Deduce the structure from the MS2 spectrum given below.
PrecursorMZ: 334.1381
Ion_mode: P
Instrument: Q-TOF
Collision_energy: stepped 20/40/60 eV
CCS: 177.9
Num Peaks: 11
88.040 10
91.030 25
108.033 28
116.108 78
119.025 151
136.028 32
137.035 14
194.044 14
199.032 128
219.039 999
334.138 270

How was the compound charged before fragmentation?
[M+H]+
Neutral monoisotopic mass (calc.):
333.1300
Main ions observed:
219.039 C8H6F3N2O2+; 116.108 C6H14NO+
Label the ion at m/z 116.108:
C6H14NO+
What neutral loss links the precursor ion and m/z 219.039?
C6H13NO
Molecular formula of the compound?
C14H18F3N3O3
Total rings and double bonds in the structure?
6
List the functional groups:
urea; pyridine; morpholine; trifluoromethyl
Can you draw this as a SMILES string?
CCC1COCCN1C(=O)Nc1ccnc(OCC(F)(F)F)c1
